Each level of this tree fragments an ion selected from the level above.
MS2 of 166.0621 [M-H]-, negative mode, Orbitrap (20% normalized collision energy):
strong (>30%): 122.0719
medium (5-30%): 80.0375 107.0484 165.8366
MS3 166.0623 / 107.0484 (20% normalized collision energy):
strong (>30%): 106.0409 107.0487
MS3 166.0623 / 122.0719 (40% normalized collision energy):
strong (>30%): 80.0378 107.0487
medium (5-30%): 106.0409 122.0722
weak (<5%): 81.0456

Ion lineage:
C7H8N3O2-, minus C2H3O2 gives C5H5N3-
C7H8N3O2-, minus CO2 gives C6H8N3-
1. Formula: C7H9N3O2
2. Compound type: Carboxylic acids and derivatives / Amino acids, peptides, and analogues
3. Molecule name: Spinacine
4. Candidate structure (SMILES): O=C(O)C1Cc2nc[nH]c2CN1
